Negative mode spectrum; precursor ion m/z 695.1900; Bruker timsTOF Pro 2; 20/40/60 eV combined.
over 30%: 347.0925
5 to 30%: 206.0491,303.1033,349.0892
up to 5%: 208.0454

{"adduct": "[2M-H]-", "formula": "C16H17ClN4O3", "groups": "carboxylic acid, amide, pyridine, pyrrolidine, pyrazole, aryl chloride", "smiles": "Cc1cc(C)n(-c2ccc(Cl)c(C(=O)N3CCC(C(=O)O)C3)n2)n1"}
